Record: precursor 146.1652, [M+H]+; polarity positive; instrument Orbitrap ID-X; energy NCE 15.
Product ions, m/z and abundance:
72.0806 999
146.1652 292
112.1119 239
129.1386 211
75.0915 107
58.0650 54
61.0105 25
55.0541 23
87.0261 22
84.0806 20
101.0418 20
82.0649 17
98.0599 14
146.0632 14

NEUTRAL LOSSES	H3N (ammonia) to 129.1386
FORMULA	C7H19N3
SMILES	NCCCCNCCCN
NAME	spermidine
REPORTED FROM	Vicia faba, Nicotiana tabacum, Senecio vulgaris and others
